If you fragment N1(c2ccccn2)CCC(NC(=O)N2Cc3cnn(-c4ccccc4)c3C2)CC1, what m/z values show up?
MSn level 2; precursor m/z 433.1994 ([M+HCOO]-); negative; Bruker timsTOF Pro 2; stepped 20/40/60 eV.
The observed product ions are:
387.1932: 100 [C22H23N6O-] | 184.0870: 25 [C11H10N3-] | 157.0767: 30 [C10H9N2-] | 130.0663: 15 [C9H8N-] | 81.0448: 2 [C4H5N2-]
